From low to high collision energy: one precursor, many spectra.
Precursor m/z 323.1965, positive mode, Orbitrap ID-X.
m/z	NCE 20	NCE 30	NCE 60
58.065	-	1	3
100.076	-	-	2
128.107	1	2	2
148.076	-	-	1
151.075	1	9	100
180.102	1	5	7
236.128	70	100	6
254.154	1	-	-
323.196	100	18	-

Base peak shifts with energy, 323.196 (C17H27N2O4+) first, then 151.075 (C9H11O2+) at the top of the ramp.
{"adduct": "[M+H]+", "formula": "C17H26N2O4", "smiles": "COc1ccc(CC(=O)NCCCN2CCOCC2)cc1OC", "name": "2-(3,4-dimethoxyphenyl)-N-[3-(4-morpholinyl)propyl]acetamide"}
